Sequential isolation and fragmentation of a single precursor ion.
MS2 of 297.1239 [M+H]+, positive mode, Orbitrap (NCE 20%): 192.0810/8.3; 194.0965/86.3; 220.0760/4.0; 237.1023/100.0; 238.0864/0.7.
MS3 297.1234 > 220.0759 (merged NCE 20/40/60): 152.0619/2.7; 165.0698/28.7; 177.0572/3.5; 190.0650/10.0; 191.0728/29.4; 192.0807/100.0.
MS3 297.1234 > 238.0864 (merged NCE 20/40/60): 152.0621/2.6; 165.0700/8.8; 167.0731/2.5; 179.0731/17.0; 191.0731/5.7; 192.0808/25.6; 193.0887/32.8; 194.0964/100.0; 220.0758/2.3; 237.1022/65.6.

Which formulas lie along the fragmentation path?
C17H17N2O3+ -(C2H7NO2)-> C15H10NO+
C17H17N2O3+ -(C2H5NO)-> C15H12NO2+
From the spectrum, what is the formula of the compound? C17H16N2O3
Which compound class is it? Organoheterocyclic compounds > Benzazepines > Dibenzazepines
Top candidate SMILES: CC(=O)OC1Cc2ccccc2N(C(N)=O)c2ccccc21
Can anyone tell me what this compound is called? Eslicarbazepine acetate
